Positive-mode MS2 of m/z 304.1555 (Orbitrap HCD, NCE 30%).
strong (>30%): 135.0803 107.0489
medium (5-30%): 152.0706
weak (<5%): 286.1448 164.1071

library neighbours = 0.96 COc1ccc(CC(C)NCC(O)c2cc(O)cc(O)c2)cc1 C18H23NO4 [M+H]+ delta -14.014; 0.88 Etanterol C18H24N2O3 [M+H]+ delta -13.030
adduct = [M+H]+
formula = C17H21NO4
fragments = 152.0706 C8H10NO2+, 135.0803 C9H11O+, 107.0489 C7H7O+
class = Phenethylamines
smiles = CC(Cc1ccc(O)cc1)NCC(O)c1cc(O)cc(O)c1
name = fenoterol
